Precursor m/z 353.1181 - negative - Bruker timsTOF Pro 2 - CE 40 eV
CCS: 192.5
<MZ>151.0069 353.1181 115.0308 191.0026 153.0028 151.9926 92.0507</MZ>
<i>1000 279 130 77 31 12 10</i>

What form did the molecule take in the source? [M-H]-
Monoisotopic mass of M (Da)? 354.1247
Precursor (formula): C19H18ClN4O-
What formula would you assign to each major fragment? 191.0026 C9H4ClN2O-; 151.0069 C7H4ClN2-; 115.0308 C7H3N2-
Q: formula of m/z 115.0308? C7H3N2-
Seeing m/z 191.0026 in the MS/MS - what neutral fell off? C10H14N2
Proposed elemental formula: C19H19ClN4O
In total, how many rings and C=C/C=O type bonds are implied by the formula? 12
Which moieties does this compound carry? amide, tertiary amine, aniline nitrogen, nitrile, benzene ring, piperazine, aryl chloride
Structure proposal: N#Cc1ccc(NC(=O)CN2CCN(c3ccccc3)CC2)cc1Cl
